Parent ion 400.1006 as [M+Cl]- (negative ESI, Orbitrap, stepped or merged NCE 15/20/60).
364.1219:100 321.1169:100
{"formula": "C19H19N5OS", "smiles": "c1ccc(C(Sc2nc(N(C)C)c(C#N)c(CC)c2C#N)C(N)=O)cc1"}
